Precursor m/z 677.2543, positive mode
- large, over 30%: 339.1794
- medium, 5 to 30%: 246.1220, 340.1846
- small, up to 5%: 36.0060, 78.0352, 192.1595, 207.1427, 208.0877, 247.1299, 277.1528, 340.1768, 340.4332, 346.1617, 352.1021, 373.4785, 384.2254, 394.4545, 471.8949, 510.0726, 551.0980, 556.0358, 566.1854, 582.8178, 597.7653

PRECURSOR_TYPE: [2M+H]+
Which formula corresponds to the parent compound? C15H14N8O2
Which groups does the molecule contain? amide; pyridine; imidazole; pyrazole
Assigned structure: Cn1ccnc1-c1cc(NC(=O)Cn2nc3ccccn3c2=O)[nH]n1
Instrument: Bruker timsTOF Pro 2
Collision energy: 60 eV
CCS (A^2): 260.0
